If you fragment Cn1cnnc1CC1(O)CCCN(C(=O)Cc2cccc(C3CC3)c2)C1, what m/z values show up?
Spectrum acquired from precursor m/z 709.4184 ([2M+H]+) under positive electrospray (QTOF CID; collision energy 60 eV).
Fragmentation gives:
84.0566	6.9 [C3H6N3+]
152.1203	7.2
179.1317	19.4
197.1407	100.0 [C9H17N4O+]
355.2149	53.5 [C20H27N4O2+]
